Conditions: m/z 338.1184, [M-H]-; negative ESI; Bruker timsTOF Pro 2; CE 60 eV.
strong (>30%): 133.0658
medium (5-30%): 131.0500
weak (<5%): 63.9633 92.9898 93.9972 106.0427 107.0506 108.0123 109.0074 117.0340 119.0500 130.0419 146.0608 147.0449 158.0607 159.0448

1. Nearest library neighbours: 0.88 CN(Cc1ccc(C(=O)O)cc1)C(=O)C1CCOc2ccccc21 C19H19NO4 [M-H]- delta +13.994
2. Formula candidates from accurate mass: C9H20F3N3O7 (+1.0 ppm), C15H21N3O4S (+1.2 ppm), C11H14F5N7 (+7.6 ppm); 58 CHNOPSFCl formulas within 10 ppm
3. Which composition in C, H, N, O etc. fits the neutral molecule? C15H21N3O4S
4. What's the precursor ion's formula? C15H20N3O4S-
5. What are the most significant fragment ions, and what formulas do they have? 159.0448 C10H7O2-; 146.0608 C9H8NO-; 133.0658 C9H9O-; 131.0500 C9H7O-; 119.0500 C8H7O-
6. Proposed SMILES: c1ccc2c(c1)CC(C(=O)N1CCN(S(=O)(=O)NC)CC1)CO2
